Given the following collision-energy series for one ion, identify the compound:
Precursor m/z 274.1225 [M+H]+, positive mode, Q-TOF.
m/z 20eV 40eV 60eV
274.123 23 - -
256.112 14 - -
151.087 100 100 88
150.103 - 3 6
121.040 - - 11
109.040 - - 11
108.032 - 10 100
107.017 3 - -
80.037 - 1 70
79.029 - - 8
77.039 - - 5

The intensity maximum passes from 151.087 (C8H11N2O+) at low energy to 108.032 (C5H4N2O+) at high energy.
1. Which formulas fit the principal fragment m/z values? 256.112 C11H18N3O2S+, 151.087 C8H11N2O+, 121.040 C6H5N2O+, 109.040 C5H5N2O+, 108.032 C5H4N2O+, 80.037 C4H4N2+
2. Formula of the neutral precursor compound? C11H19N3O3S
3. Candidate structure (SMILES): CC(C)Cc1cc(C(=O)NCCS(C)(=O)=O)[nH]n1
4. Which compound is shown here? N-(2-methanesulfonylethyl)-3-(2-methylpropyl)-1H-pyrazole-5-carboxamide
